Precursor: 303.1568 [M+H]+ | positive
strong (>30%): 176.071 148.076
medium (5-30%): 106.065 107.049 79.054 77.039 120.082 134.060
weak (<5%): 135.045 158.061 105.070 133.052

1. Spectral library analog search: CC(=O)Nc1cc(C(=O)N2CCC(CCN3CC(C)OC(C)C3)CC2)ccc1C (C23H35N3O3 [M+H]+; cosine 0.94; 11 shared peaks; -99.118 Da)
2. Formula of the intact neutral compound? C14H18N6O2
3. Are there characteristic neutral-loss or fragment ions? 77.039 = phenyl
4. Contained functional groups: amide; benzene ring
5. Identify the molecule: 3-acetamido-4-methyl-N-[1-(1-methyl-1H-1,2,3,4-tetrazol-5-yl)ethyl]benzamide
6. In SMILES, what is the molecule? CC(=O)Nc1cc(C(=O)NC(C)c2nnnn2C)ccc1C
7. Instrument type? Bruker timsTOF Pro 2
8. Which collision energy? 40 eV
9. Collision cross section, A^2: 170.0
